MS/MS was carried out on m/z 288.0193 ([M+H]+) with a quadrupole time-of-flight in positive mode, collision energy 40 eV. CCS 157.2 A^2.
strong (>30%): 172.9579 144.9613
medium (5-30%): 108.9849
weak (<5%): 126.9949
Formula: C12H11Cl2NO3
Smiles: O=C(O)CN(C(=O)c1cc(Cl)ccc1Cl)C1CC1
